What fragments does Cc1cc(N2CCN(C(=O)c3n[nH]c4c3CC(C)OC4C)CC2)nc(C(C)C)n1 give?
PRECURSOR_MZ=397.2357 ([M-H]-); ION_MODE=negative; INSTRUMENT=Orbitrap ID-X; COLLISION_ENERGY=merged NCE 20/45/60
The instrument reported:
    41.9981/24 CNO-
    80.0501/3 C5H6N-
    106.0657/3 C7H8N-
    107.0609/16 C6H7N2-
    133.0765/14 C8H9N2-
    150.1030/33 C8H12N3-
    151.0871/9 C8H11N2O-
    176.0823/9 C9H10N3O-
    176.1188/2 C10H14N3-
    177.1029/2 C10H13N2O-
    219.1251/8 C11H15N4O-
    220.1086/6 C11H14N3O2-
    285.1718/2
    353.0943/3
    353.2096/2 C19H25N6O-
    397.2360/100 C21H29N6O2-
